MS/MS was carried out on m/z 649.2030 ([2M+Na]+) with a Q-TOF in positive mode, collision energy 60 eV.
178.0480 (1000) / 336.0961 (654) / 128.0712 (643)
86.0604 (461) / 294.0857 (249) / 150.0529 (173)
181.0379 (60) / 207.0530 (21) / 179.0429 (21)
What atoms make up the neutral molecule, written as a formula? C16H15N3O4. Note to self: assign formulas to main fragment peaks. 336.0961 C16H15N3NaO4+; 294.0857 C14H13N3NaO3+; 150.0529 C6H9NNaO2+; 128.0712 C6H10NO2+; 86.0604 C4H8NO+. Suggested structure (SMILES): CC(=O)N1CC(O)CC1c1nc(-c2cc3ccccc3o2)no1.
